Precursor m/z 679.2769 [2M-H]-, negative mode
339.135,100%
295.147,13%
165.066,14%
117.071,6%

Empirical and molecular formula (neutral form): C19H20N2O4. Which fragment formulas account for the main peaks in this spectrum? 339.135 C19H19N2O4-; 295.147 C18H19N2O2-; 165.066 C8H9N2O2-. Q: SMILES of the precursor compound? Cc1nc(C2CC2)oc1C(=O)N1CC(C(=O)O)C(c2ccccc2)C1. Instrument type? Bruker timsTOF Pro 2. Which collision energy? 40 eV. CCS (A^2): 258.0.
